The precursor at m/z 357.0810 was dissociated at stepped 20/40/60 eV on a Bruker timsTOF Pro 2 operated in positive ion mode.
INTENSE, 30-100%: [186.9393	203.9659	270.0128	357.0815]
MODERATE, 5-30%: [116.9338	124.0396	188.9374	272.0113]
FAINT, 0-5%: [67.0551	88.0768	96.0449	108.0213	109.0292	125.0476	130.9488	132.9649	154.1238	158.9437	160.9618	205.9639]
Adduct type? [M+H]+. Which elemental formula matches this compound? C15H21BrN2O3. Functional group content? amide; alcohol; tertiary amine; pyrrolidine; furan; aryl bromide. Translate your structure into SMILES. C1CN(C2CCCC2NC(=O)c2cc(Br)oc2C)CC1O.
